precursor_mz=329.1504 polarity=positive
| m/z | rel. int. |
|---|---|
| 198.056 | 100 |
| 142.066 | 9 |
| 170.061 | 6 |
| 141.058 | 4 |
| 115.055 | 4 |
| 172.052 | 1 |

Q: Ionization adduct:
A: [M+H]+
Q: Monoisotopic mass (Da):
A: 328.1423
Q: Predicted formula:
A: C18H20N2O4
Q: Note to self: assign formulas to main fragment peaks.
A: 198.056 C12H8NO2+; 170.061 C11H8NO+; 142.066 C10H8N+; 141.058 C10H7N+
Q: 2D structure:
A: COCC1CN(C(=O)c2ccc(Oc3cccnc3)cc2)CCO1
Q: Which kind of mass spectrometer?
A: Bruker timsTOF Pro 2
Q: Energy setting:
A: 40 eV
Q: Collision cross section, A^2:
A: 186.2
